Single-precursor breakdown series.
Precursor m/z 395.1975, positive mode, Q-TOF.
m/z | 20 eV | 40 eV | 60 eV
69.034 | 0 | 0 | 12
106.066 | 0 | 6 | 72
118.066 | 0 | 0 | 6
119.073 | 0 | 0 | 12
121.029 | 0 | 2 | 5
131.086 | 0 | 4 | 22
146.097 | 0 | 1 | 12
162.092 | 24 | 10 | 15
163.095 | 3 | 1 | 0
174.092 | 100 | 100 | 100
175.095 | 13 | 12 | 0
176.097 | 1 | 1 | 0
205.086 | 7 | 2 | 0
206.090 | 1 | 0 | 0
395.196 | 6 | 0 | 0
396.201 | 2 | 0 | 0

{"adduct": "[M+H]+", "fragments": "174.092 C11H12NO+, 162.092 C10H12NO+, 146.097 C10H12N+, 131.086 C10H11+, 119.073 C8H9N+, 106.066 C7H8N+, 69.034 C4H5O+", "formula": "C23H26N2O4", "smiles": "O=C(NCc1ccc(N2CCCC2=O)cc1)c1ccc(OCC2CCCO2)cc1"}
